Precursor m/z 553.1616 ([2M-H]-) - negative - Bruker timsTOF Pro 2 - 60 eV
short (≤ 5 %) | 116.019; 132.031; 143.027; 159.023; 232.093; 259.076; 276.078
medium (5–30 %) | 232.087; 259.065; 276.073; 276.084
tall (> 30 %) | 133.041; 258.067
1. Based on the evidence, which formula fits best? C16H11N3O2
2. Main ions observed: 258.067 C16H8N3O-; 232.087 C15H10N3-; 133.041 C7H5N2O-
3. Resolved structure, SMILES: N#Cc1ccc(O)c(NC(=O)c2cccc3cc[nH]c23)c1
